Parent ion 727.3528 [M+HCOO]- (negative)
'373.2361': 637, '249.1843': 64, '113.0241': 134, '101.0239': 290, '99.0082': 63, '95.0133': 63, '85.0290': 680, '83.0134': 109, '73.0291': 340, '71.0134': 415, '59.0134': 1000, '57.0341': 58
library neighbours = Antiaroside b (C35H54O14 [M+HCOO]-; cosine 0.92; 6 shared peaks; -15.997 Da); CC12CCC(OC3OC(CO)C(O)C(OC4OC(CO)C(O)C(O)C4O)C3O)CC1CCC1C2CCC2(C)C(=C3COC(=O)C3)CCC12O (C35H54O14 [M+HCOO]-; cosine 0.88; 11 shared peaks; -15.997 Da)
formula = C35H54O13
precursor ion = C36H55O15-
fragments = 373.2361 C23H33O4-; 113.0241 C5H5O3-; 101.0239 C4H5O3-; 85.0290 C4H5O2-; 83.0134 C4H3O2-; 73.0291 C3H5O2-; 71.0134 C3H3O2-; 59.0134 C2H3O2-
smiles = CC1OC(OC2CCC3(C)C(CCC4C3CCC3(C)C(C5=CC(=O)OC5)CCC43O)C2)C(OC2OC(CO)C(O)C(O)C2O)C(O)C1O
instrument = Orbitrap ID-X
collision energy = NCE 60
